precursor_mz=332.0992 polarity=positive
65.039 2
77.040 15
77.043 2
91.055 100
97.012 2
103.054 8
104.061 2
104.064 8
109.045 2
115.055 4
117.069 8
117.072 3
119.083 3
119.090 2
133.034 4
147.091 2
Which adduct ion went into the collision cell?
[M+H]+
Anyone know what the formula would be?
C14H21NO4S2
What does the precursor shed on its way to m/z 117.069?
C5H13NO4S2
Key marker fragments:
91.055 = benzyl/tropylium; 77.040 = phenyl
Anyone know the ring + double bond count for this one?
5
Elucidated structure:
C1CS(=O)(=O)CC1(C)NS(=O)(=O)c1ccc(CCC)cc1
Instrument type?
Bruker timsTOF Pro 2
CE:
60 eV
Collision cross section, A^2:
173.7
